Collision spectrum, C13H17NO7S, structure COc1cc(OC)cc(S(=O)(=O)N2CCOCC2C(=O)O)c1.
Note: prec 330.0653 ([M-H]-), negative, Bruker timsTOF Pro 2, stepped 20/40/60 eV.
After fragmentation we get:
W (≤ 5 %): 201.994. M (5–30 %): 121.029 [C7H5O2-], 122.037 [C7H6O2-], 136.053 [C8H8O2-], 137.061 [C8H9O2-], 138.032, 212.002 [C8H6NO4S-], 217.017. S (> 30 %): 153.056, 201.023 [C8H9O4S-], 242.049 [C10H12NO4S-], 330.065 [C13H16NO7S-].
